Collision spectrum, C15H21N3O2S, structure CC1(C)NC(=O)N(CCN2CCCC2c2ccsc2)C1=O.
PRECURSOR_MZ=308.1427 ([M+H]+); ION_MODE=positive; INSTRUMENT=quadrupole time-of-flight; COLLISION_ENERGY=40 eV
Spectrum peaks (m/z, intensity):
strong, > 30 %: 97.011; 103.055; 127.087; 137.042; 155.082
medium, 5–30 %: 91.055; 109.011; 111.027; 112.076; 135.027; 139.038; 184.109; 210.124
weak, ≤ 5 %: 77.039; 93.070; 122.019
CCS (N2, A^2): 167.3
